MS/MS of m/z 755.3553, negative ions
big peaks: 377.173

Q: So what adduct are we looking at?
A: [2M-H]-
Q: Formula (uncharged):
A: C20H22N6O2
Q: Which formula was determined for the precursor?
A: C40H43N12O4-
Q: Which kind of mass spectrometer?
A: Bruker timsTOF Pro 2
Q: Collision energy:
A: 20 eV
Q: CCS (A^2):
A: 278.5
